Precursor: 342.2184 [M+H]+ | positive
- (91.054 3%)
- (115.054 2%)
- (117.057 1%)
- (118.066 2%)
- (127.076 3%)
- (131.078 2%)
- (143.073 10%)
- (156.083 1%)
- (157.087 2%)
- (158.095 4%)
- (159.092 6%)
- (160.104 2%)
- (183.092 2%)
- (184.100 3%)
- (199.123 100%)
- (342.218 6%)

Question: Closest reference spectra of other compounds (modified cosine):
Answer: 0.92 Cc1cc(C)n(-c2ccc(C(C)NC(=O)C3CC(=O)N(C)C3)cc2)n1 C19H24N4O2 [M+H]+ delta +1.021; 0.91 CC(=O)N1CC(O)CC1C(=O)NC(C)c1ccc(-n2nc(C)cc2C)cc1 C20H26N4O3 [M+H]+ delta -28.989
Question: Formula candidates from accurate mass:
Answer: C15H30F3N3S (-0.4 ppm), C17H28FN3O3 (-1.0 ppm), C20H27N3O2 (+2.3 ppm), C18H32NO3P (-2.5 ppm); 29 CHNOPSFCl formulas within 10 ppm
Question: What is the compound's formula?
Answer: C20H27N3O2
Question: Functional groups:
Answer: amide, benzene ring, pyrazole
Question: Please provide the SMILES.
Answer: Cc1cc(C)n(-c2ccc(C(C)NC(=O)CCC3CCCO3)cc2)n1
Question: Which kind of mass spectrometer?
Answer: Bruker timsTOF Pro 2
Question: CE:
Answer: 20/40/60 eV combined
Question: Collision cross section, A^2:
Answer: 178.2
